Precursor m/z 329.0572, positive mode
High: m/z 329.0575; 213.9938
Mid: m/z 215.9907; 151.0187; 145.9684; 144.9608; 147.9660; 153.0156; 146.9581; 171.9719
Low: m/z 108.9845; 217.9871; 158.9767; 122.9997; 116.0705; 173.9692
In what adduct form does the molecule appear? [M+H]+. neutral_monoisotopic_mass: 328.0494. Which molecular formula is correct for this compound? C13H14Cl2N4O2. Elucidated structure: CC(CO)N(C)C(=O)c1cnnn1-c1cccc(Cl)c1Cl. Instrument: Bruker timsTOF Pro 2. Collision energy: 20/40/60 eV combined. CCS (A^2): 167.5.
